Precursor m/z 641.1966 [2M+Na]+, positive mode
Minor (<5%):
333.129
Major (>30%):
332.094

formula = C15H19NO4S
precursor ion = C30H38N2NaO8S2+
fragments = 332.094 C15H19NNaO4S+
rdbe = 7
instrument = Bruker timsTOF Pro 2
collision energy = 60 eV
ccs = 253.0
